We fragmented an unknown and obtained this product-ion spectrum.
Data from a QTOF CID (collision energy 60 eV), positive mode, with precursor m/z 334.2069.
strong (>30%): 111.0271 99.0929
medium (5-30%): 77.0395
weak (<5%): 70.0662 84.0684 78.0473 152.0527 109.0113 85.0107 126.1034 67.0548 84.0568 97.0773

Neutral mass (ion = [M+H]+): 334.2069 - 1.0073 = 333.1996 Da.
formula_candidates=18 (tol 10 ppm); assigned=C17H27N5S; error=+2.7 ppm; rdbe=7
Fragment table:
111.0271 C6H7S+, loss of C11H21N5
99.0929 C5H11N2+, loss of C12H17N3S
84.0684 C4H8N2+, loss of C13H20N3S
78.0473 C6H6+, loss of C11H22N5S
70.0662 C4H8N+, loss of C13H20N4S
Substructures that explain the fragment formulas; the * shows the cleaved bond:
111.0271 *C(C)c1ccsc1
99.0929 *CN1CCN(*)CC1
84.0684 *N1CCN(*)CC1
Solution: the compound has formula C17H27N5S and SMILES CCCn1c(C)nnc1CN1CCN(C(C)c2ccsc2)CC1.
